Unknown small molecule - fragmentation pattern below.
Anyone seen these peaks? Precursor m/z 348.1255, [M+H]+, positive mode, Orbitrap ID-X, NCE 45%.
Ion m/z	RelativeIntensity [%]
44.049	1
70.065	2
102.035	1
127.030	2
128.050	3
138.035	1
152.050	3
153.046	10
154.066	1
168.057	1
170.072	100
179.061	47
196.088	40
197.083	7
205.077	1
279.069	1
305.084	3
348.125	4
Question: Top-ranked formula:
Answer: C16H15F2N5O2
Question: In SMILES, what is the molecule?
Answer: Cc1nc(N2CCN(c3nc4ccc(F)cc4o3)CC2)[nH]c(=O)c1F
